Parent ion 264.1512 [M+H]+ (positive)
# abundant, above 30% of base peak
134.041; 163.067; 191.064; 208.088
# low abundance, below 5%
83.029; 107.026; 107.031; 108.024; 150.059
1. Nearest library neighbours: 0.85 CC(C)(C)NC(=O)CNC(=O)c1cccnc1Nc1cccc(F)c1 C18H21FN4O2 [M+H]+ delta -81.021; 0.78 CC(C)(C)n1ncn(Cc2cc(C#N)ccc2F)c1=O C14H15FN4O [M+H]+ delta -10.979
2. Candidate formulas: C14H18FN3O (+2.0 ppm), C11H19F2N3O2 (-2.3 ppm), C9H18F5N3 (+7.0 ppm); 10 CHNOPSFCl formulas within 10 ppm
3. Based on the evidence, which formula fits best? C14H18FN3O
4. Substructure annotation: amide; tertiary amine; nitrile; benzene ring; aryl fluoride
5. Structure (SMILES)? CC(C)(C)N(CC(N)=O)Cc1ccc(F)cc1C#N
6. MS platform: Bruker timsTOF Pro 2
7. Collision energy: 20/40/60 eV combined
8. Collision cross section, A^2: 157.6
